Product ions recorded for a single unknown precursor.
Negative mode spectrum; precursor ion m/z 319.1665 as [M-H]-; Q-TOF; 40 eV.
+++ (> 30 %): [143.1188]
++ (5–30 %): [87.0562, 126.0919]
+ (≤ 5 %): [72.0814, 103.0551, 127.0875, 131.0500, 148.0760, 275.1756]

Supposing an [M-H]- ion, M works out to 319.1665 + 1.0073 = 320.1738 Da.
Accurate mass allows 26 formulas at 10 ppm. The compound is C17H24N2O4 (+0.5 ppm, 7 rings plus double bonds).
Proposed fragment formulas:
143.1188 C7H15N2O-, loss of C10H8O3
131.0500 C9H7O-, loss of C8H16N2O3
126.0919 C7H12NO-, loss of C10H11NO3
87.0562 C3H7N2O-, loss of C14H16O3
Parts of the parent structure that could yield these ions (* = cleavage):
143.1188 *NC(C)C(=O)NC(C)(C)C
126.0919 *C(C)C(=O)NC(C)(C)C
87.0562 *NC(=O)C(C)N*
Answer: C17H24N2O4, CC(NC(=O)CCc1ccccc1C(=O)O)C(=O)NC(C)(C)C
A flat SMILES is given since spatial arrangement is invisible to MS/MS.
